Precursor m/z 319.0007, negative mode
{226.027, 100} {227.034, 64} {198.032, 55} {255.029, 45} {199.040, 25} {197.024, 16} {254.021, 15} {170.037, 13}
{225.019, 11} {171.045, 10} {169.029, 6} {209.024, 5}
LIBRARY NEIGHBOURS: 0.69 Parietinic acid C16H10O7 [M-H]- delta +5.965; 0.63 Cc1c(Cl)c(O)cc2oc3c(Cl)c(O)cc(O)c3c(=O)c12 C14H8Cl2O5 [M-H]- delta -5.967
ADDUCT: [M-H]-
CANDIDATE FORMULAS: C10H18Cl2O3S2 (+1.7 ppm), C8H6ClFN6O5 (+2.4 ppm), C15H9ClO6 (-2.5 ppm), C11H5ClF4N4O (-2.6 ppm); 50 CHNOPSFCl formulas within 5 ppm
FORMULA: C15H9ClO6
SMILES: O=C1c2cc(CO)cc(O)c2C(=O)c2c1cc(O)c(Cl)c2O
INSTRUMENT: Orbitrap ID-X
COLLISION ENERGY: 60% (normalized)
